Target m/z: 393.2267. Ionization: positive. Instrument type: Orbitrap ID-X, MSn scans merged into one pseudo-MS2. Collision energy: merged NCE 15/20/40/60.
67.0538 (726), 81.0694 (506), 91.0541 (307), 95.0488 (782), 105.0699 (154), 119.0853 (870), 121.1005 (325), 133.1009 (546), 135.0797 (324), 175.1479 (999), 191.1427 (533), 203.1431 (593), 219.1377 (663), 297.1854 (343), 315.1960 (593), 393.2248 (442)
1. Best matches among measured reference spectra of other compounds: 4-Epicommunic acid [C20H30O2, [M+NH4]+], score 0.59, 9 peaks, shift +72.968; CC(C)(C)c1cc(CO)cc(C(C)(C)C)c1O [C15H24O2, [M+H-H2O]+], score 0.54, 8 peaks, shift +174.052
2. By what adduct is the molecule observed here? [M+H-H2O]+
3. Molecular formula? C22H34O7
4. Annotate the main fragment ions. 119.0853 C9H11+; 95.0488 C6H7O+; 67.0538 C5H7+
5. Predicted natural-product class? Terpenoids; Diterpenoids
6. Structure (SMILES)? C=CC1(C)CC(=O)C2(O)C(C)(O1)C(O)C(OC(C)=O)C1C(C)(C)CCC(O)C12C
7. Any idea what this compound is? Isoforskolin
8. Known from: Excoecaria cochinchinensis
